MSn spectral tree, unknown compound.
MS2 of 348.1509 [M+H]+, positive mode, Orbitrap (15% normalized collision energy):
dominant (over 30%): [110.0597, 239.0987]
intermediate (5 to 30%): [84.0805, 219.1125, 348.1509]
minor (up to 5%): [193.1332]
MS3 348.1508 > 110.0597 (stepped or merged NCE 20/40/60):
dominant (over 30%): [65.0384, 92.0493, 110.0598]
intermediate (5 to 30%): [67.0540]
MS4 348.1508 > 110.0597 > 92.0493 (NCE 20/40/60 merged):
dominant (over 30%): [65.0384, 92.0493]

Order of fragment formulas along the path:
C18H20F2N3O2+ -(C12H12F2N2O)-> C6H8NO+ -(H2O)-> C6H6N+
Identify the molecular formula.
C18H19F2N3O2
Deduced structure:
Cc1cccc(OC2CCN(C(=O)Nc3c(F)cccc3F)CC2)n1
